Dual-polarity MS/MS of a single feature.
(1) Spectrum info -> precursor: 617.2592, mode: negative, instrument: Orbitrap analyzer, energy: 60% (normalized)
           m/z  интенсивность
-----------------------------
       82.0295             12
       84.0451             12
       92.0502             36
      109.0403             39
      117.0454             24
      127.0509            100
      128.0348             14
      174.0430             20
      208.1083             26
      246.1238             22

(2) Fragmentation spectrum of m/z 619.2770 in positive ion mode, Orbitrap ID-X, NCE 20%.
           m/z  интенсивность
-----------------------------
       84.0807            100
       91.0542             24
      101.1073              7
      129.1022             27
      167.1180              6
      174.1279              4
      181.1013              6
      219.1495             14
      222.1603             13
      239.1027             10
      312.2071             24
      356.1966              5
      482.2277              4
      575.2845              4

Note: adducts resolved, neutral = 618.2665 from 617.2592 as [M-H]-, 618.2697 from 619.2770 as [M+H]+.
{"formula": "C33H38N4O8", "fragments": "from the [M+H]+ precursor, 312.2071 C19H26N3O+; 219.1495 C13H19N2O+; 129.1022 C6H13N2O+; 91.0542 C7H7+; 84.0807 C5H10N+", "smiles": "O=C(CCC(NC(=O)OCc1ccccc1)C(=O)O)NCCCCC(NC(=O)OCc1ccccc1)C(=O)Nc1ccccc1"}
